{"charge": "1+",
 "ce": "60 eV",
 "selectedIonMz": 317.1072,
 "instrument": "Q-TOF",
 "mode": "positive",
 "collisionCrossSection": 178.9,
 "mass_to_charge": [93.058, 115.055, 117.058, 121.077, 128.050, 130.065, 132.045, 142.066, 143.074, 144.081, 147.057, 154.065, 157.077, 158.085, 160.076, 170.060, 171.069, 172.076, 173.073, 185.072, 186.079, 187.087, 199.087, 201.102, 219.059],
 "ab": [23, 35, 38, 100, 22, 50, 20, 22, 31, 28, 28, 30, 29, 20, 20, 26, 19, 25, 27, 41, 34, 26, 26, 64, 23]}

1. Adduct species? [M+H]+
2. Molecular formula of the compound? C15H16N4O2S
3. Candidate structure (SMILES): CCc1nnsc1C(=O)Nc1ccc(N2CCCC2=O)cc1
